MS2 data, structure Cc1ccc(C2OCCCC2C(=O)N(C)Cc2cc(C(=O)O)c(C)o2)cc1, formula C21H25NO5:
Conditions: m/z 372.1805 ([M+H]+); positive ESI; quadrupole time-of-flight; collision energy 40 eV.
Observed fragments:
105.0700 4
121.0289 27
131.0860 5
139.0394 100
147.0805 2
157.1010 2
159.0812 10
159.1178 2
168.0662 2
229.0865 11
